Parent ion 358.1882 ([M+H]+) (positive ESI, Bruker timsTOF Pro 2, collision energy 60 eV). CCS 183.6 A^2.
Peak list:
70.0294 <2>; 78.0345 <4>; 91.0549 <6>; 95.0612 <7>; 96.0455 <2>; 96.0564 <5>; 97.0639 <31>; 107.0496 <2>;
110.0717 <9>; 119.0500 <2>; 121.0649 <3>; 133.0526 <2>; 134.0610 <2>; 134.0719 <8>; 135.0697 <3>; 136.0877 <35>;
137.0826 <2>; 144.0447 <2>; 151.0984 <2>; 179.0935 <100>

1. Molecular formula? C18H23N5O3
2. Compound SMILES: c12nc(C)nn1CC(NC(=O)N1CCOC(c3cccc(O)c3)C1)CC2
